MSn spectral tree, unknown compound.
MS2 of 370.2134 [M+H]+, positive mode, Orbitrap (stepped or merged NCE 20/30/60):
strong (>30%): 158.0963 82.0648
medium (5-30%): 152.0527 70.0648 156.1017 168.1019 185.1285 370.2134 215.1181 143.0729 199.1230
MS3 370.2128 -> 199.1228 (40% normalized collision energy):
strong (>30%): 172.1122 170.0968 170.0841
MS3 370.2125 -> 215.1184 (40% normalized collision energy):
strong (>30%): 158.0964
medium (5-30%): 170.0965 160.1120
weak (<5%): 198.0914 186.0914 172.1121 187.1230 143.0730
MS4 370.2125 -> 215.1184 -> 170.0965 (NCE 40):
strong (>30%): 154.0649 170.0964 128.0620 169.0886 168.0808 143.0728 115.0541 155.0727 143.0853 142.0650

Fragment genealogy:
C21H28N3O3+ -(C8H13NO3)-> C13H15N2+
C21H28N3O3+ -(C8H13NO2)-> C13H15N2O+ -(CH3NO)-> C12H12N+
{"formula": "C21H27N3O3", "smiles": "CCc1cccc2c(CC(=O)N3CCC4(CC3)NC(=O)C(CC)O4)c[nH]c12"}
